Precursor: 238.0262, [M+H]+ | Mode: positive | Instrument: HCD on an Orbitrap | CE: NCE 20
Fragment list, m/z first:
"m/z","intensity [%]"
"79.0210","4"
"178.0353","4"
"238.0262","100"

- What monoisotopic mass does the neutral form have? 237.0193
- Which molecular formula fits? C11H8ClNO3
- Predicted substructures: carboxylic acid, benzene ring, pyridine, aryl chloride
- Any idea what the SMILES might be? Cn1cc(C(=O)O)c(=O)c2cc(Cl)ccc21
